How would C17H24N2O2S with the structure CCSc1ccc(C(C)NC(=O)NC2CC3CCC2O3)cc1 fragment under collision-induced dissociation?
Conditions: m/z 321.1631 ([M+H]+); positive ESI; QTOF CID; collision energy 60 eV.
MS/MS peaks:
77.039   21% = C6H5+
91.055   32% = C7H7+
103.055   52% = C8H7+
104.063   68% = C8H8+
109.011   33% = C6H5S+
135.027   100% = C8H7S+
137.042   50% = C8H9S+
165.074   21% = C10H13S+
